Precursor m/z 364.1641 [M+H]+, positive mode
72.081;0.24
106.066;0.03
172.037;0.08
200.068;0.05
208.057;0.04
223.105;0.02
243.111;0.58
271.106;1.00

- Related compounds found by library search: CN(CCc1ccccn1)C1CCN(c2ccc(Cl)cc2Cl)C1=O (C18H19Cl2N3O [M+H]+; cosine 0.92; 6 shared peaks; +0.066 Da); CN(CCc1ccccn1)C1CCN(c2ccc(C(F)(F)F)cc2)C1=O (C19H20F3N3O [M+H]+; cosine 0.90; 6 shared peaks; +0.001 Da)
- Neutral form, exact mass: 363.1558
- Formula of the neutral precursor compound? C19H20F3N3O
- Major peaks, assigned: 271.106 C13H14F3N2O+, 243.111 C12H14F3N2+, 200.068 C10H9F3N+, 172.037 C8H5F3N+, 72.081 C4H10N+
- Compound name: 3-{methyl[2-(pyridin-2-yl)ethyl]amino}-1-[2-(trifluoromethyl)phenyl]pyrrolidin-2-one
- Connectivity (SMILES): CN(CCc1ccccn1)C1CCN(c2ccccc2C(F)(F)F)C1=O
- Which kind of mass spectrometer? Bruker timsTOF Pro 2
- Energy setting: 40 eV
- CCS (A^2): 177.7
